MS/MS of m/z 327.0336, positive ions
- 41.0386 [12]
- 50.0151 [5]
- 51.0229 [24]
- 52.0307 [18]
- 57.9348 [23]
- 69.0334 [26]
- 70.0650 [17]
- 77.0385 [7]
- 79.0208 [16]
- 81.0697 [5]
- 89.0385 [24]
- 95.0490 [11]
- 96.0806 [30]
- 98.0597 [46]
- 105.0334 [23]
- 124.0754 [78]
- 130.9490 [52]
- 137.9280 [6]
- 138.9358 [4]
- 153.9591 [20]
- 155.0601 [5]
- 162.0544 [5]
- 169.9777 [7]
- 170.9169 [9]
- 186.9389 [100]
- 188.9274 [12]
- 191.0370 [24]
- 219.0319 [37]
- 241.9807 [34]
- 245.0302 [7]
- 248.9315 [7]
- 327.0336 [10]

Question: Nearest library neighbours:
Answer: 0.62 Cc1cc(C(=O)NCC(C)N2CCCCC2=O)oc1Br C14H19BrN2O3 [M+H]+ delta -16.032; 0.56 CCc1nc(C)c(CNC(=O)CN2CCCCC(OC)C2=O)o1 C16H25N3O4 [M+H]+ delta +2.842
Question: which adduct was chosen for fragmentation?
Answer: [M+H-H2O]+
Question: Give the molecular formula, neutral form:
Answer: C13H17BrN2O4
Question: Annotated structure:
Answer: Cc1cc(C(=O)NCC(O)CN2CCCC2=O)oc1Br
Question: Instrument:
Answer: Orbitrap ID-X, MSn scans merged into one pseudo-MS2
Question: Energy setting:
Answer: merged NCE 20/30/40/60
